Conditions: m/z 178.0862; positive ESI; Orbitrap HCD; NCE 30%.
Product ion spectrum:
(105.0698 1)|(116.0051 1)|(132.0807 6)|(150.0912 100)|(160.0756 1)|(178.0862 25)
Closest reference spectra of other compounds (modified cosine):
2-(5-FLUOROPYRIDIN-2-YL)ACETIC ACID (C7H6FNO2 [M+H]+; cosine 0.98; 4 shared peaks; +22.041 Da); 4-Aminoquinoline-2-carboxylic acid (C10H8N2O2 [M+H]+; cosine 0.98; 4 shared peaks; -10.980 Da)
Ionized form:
[M+H]+
Top-ranked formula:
C10H11NO2
Neutral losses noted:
CO (carbon monoxide) to 150.0912; CH2O2 (formic acid (or H2O + CO)) to 132.0807
Functional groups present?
carboxylic acid; pyridine
Top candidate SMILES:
O=C(O)c1cc2c(cn1)CCCC2
